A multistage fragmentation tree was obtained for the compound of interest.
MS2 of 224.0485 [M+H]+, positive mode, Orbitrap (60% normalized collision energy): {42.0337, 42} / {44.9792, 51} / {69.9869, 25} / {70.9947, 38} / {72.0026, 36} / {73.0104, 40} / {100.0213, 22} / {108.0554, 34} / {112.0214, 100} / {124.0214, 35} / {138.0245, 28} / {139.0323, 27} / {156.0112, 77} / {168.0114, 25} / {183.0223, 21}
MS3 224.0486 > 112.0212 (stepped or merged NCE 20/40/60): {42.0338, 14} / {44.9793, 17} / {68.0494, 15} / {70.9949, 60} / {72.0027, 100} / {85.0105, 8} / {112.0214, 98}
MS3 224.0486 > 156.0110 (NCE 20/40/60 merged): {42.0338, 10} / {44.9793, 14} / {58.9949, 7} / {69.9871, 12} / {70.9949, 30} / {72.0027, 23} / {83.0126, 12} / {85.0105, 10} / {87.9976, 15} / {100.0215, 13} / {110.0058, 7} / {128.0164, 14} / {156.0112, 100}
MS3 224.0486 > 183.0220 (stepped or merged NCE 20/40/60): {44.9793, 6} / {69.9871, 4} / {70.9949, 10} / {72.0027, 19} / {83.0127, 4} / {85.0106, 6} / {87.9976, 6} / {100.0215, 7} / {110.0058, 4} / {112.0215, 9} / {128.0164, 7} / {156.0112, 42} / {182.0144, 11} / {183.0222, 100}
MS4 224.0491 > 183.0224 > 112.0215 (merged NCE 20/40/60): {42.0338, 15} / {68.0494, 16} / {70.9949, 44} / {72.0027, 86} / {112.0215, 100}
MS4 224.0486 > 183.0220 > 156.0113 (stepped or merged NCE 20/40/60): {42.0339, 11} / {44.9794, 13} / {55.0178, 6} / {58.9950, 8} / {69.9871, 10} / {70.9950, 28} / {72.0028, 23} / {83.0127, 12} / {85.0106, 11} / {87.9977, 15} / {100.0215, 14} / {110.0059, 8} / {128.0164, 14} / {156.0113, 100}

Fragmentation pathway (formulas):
C9H10N3O2S+ -(C2H3N)-> C7H7N2O2S+ -(CHN)-> C6H6NO2S+
1. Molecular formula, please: C9H9N3O2S
2. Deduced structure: Cc1nc(-c2cnn(C)c2)sc1C(=O)O
3. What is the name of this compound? 4-methyl-2-(1-methyl-1H-pyrazol-4-yl)-1,3-thiazole-5-carboxylic acid
